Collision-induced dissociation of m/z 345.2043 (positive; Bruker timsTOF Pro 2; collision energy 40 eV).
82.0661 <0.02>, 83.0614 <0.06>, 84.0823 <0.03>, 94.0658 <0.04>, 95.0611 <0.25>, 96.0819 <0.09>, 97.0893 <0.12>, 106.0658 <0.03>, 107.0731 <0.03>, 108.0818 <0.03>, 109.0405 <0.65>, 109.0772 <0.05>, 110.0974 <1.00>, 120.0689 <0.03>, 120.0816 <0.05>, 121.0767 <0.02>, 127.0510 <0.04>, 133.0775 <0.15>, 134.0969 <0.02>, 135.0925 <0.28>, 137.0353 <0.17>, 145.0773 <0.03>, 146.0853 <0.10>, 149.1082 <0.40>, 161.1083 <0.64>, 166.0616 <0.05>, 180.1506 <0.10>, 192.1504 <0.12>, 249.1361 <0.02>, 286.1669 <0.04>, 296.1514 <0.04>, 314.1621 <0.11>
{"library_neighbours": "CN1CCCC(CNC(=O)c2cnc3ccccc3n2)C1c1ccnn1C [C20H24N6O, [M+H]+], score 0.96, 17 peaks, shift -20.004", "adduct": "[M+H]+", "formula": "C17H24N6O2", "fragments": "161.1083 C10H13N2+; 149.1082 C9H13N2+; 137.0353 C6H5N2O2+; 135.0925 C8H11N2+; 133.0775 C8H9N2+; 110.0974 C7H12N+; 109.0405 C5H5N2O+; 95.0611 C5H7N2+", "smiles": "COc1cncc(C(=O)NCC2CCCN(C)C2c2ccnn2C)n1", "name": "6-methoxy-N-{[(2R,3S)-1-methyl-2-(1-methyl-1H-pyrazol-5-yl)piperidin-3-yl]methyl}pyrazine-2-carboxamide"}
